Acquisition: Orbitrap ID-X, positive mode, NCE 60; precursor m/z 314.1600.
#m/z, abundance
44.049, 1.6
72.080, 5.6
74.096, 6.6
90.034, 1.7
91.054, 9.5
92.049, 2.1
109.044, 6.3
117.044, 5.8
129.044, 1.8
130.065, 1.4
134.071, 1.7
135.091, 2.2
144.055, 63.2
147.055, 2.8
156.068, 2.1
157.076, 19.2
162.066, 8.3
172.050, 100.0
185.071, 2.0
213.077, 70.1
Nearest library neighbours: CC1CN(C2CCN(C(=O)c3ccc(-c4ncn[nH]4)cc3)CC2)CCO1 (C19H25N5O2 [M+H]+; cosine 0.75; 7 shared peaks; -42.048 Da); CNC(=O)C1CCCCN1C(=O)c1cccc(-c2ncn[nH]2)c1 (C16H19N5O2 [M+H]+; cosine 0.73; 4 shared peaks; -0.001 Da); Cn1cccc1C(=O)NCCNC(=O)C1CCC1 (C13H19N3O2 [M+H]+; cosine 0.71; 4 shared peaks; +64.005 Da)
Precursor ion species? [M+H]+
Formula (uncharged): C16H19N5O2
Can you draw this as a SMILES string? CCN(CC)C(=O)Cn1c(=O)c2nnc(C)n2c2ccccc21
